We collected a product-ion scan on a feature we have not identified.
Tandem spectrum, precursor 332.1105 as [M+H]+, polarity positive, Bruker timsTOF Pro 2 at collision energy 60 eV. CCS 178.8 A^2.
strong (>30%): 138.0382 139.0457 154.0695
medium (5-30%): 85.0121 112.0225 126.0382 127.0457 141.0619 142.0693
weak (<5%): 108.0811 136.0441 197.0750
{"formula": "C13H21N3O3S2", "smiles": "CC(C)c1nc(CCNC(=O)NC2CCS(=O)(=O)C2)cs1"}
